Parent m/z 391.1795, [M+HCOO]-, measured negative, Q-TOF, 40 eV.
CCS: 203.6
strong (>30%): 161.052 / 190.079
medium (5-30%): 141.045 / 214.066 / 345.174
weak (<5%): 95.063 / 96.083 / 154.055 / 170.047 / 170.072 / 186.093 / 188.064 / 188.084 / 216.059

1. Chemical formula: C18H23FN4O2
2. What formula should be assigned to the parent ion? C19H24FN4O4-
3. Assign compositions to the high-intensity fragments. 345.174 C18H22FN4O2-, 216.059 C11H7FN3O-, 190.079 C10H9FN3-, 161.052 C9H6FN2-, 141.045 C9H5N2-
4. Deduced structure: O=C(NCc1ccc(-n2ccnc2)c(F)c1)NC1CCC(CO)CC1
